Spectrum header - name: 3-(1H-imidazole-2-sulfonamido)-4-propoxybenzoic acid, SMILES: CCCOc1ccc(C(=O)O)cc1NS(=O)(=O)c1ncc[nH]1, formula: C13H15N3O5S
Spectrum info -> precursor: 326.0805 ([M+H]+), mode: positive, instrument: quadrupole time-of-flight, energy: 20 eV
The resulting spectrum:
69.0453	5	C3H5N2+
111.0922	2
152.0343	5	C7H6NO3+
153.0425	19
195.0894	62
197.9861	6	C7H4NO4S+
266.0233	39	C10H8N3O4S+
308.0705	100	C13H14N3O4S+
326.0810	8	C13H16N3O5S+
CCS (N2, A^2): 173.8
